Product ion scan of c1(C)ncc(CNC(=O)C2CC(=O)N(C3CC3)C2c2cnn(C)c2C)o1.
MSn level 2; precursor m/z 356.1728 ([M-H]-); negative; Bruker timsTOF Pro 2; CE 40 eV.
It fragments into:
(82.029 29) (96.009 24) (108.045 20) (109.040 12) (111.056 100) (135.092 13) (192.053 23) (193.062 71).
Collision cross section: 191.2
